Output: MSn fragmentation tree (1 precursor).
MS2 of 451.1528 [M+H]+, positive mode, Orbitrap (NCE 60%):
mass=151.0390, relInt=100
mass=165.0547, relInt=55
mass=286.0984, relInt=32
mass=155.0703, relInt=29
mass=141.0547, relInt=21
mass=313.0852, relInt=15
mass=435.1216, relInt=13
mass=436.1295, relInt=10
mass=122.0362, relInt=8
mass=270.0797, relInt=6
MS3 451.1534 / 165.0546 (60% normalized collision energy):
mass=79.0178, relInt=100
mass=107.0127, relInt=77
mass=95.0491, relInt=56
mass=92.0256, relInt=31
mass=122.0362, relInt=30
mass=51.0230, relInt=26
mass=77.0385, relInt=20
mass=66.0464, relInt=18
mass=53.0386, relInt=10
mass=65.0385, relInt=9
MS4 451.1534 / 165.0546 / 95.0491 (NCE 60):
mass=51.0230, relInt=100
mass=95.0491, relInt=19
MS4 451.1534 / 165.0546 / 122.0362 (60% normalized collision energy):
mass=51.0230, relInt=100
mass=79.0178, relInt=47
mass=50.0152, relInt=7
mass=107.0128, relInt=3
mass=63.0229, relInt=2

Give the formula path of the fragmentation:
C24H24ClN4O3+, minus C15H15ClN4 gives C9H9O3+, minus C3H2O2 gives C6H7O+
C24H24ClN4O3+, minus C15H15ClN4 gives C9H9O3+, minus C2H3O gives C7H6O2+
Q: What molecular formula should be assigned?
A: C24H23ClN4O3
Q: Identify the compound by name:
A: HhAntag
Q: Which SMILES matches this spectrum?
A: COc1cc(OC)cc(C(=O)Nc2ccc(Cl)c(-c3nc4ccc(N(C)C)cc4[nH]3)c2)c1
